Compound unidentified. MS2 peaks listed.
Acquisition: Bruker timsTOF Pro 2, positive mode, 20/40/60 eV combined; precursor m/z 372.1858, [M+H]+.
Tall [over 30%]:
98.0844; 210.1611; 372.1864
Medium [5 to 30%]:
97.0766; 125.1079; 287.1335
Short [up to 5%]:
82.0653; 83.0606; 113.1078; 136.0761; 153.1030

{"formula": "C19H25N5OS", "smiles": "CC(C(=O)NC1CC1)N1CCN(Cc2nnc(-c3ccccc3)s2)CC1", "name": "N-cyclopropyl-2-{4-[(5-phenyl-1,3,4-thiadiazol-2-yl)methyl]piperazin-1-yl}propanamide"}
